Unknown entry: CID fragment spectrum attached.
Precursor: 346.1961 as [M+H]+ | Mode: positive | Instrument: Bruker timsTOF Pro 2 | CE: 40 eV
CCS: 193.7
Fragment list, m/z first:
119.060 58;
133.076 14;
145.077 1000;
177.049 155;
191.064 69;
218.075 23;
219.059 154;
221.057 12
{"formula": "C19H27N3OS", "smiles": "Cc1ccc2nc(CSCC(=O)NC3CCC(C)(C)CC3)cn2c1"}
